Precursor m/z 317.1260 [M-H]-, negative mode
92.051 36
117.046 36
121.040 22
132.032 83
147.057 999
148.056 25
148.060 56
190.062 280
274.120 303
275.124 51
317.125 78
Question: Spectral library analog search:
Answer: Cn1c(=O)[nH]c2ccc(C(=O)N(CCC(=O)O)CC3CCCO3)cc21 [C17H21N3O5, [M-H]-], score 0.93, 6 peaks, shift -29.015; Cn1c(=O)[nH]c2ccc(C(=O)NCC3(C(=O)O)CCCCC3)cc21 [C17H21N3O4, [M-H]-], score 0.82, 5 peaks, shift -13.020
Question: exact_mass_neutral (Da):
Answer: 318.1328
Question: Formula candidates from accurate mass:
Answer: C15H18N4O4 (+1.5 ppm), C11H23FO9 (+2.1 ppm), C10H19ClN8O2 (+4.2 ppm); 45 CHNOPSFCl formulas within 10 ppm
Question: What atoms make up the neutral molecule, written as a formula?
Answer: C15H18N4O4
Question: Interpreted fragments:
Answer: 274.120 C14H16N3O3-; 190.062 C9H8N3O2-; 92.051 C6H6N-
Question: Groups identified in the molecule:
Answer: amide; pyridine; pyrimidine
Question: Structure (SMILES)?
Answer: CCn1c(=O)[nH]c(=O)c2cc(C(=O)NCC3CCOC3)cnc21
Question: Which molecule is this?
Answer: 1-ethyl-2,4-dioxo-N-[(oxolan-3-yl)methyl]-1H,2H,3H,4H-pyrido[2,3-d]pyrimidine-6-carboxamide
Question: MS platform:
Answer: Bruker timsTOF Pro 2
Question: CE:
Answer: 40 eV
Question: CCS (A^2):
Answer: 184.3
